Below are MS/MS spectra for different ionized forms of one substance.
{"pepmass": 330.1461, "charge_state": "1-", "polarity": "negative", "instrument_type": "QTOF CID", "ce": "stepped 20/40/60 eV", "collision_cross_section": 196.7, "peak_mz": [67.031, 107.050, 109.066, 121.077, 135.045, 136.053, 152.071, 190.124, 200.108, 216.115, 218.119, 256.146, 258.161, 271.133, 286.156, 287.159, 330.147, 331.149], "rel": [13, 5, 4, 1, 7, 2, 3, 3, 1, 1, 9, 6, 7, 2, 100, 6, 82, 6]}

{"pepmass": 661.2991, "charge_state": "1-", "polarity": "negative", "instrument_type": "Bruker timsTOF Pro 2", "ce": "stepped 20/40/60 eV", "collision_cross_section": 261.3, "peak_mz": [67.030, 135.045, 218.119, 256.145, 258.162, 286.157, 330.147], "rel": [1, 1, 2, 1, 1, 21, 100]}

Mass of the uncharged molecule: 331.1534 from 330.1461 as [M-H]-, 331.1532 from 661.2991 as [2M-H]-.
- Which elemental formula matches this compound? C17H21N3O4
- Annotate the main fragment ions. from the [M-H]- precursor, 286.156 C16H20N3O2-; 258.161 C15H20N3O-; 218.119 C13H16NO2-; 135.045 C8H7O2-; 67.031 C3H3N2-
- Proposed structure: CC(C)c1occc1C(=O)N1CCC(n2cc(C(=O)O)cn2)CC1
